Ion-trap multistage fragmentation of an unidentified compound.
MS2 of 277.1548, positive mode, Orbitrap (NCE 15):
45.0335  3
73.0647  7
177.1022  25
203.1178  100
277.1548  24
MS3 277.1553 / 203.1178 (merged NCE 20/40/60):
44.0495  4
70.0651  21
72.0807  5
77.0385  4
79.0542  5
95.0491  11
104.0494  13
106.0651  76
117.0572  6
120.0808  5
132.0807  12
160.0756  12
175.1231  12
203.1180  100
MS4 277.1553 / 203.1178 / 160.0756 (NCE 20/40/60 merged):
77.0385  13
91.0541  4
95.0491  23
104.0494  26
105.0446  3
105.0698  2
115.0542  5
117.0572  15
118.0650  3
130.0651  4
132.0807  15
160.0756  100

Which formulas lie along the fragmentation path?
C15H21N2O3+, minus C3H6O2 gives C12H15N2O+, minus C2H5N gives C10H10NO+
Adduct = [M+H]+
Formula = C15H20N2O3
Smiles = CCOC(C)C(=O)NC1CCN(c2ccccc2)C1=O
